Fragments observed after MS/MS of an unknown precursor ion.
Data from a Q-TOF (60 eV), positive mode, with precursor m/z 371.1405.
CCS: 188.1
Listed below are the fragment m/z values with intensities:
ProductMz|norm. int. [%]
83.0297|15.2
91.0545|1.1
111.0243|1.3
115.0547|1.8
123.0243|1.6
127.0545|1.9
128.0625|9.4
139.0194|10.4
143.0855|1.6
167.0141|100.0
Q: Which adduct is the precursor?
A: [M+H]+
Q: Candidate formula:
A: C20H19FN2O4
Q: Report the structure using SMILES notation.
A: NC(=O)C1(c2ccccc2)CCN(C(=O)c2ccc(C(=O)O)cc2F)CC1
